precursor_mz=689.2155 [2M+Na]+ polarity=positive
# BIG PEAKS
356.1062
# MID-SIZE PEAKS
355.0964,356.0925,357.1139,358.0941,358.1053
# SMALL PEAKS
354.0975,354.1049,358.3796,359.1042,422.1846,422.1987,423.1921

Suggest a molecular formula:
C16H19N3O3S
Double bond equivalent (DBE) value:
9
Instrument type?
Bruker timsTOF Pro 2
CE:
40 eV
Collision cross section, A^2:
257.3
